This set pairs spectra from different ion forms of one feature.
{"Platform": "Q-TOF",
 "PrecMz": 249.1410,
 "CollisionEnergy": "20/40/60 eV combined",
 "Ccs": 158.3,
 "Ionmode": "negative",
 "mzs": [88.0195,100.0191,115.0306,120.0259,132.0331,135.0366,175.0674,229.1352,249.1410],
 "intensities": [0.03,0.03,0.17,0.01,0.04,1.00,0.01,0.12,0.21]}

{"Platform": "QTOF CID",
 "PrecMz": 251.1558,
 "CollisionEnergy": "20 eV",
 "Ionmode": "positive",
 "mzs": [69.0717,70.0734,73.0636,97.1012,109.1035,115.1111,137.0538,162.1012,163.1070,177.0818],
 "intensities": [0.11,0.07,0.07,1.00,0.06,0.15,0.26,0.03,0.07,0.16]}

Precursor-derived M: 250.1483 from 249.1410 as [M-H]-, 250.1485 from 251.1558 as [M+H]+.
1. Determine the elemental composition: C14H19FN2O
2. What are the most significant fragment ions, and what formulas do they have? from the [M-H]- precursor, 229.1352 C14H17N2O-; 135.0366 C7H4FN2-; 115.0306 C7H3N2-
3. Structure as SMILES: CCC(CC(C)CO)Nc1ccc(C#N)cc1F
